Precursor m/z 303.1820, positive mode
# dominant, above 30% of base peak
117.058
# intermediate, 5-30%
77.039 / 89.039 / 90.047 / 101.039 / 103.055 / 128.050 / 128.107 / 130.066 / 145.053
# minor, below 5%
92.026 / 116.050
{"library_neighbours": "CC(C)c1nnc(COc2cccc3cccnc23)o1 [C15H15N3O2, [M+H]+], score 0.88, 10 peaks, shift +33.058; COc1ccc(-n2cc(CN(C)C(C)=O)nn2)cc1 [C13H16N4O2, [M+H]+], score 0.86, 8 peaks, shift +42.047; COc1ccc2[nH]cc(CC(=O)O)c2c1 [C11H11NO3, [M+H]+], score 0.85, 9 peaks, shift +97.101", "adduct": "[M+H]+", "formula": "C16H22N4O2", "fragments": "90.047 C7H6+, 89.039 C7H5+, 77.039 C6H5+", "smiles": "COc1cccc(-n2cc(CN3CC(C)OC(C)C3)nn2)c1", "instrument": "Bruker timsTOF Pro 2", "collision_energy": "60 eV", "ccs": "179.5"}
